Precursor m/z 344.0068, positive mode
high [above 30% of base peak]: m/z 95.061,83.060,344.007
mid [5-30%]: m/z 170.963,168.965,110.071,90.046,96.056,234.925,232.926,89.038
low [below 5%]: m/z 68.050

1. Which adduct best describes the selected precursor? [M+H]+
2. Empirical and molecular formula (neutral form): C12H14BrN3O2S
3. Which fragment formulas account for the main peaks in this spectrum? 232.926 C7H6BrO2S+, 168.965 C7H6Br+, 110.071 C5H8N3+, 96.056 C4H6N3+, 95.061 C5H7N2+, 90.046 C7H6+, 89.038 C7H5+, 83.060 C4H7N2+
4. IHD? 7
5. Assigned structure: Cc1c(Br)cccc1S(=O)(=O)NCc1cnn(C)c1
6. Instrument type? Bruker timsTOF Pro 2
7. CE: 20/40/60 eV combined
8. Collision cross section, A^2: 174.0
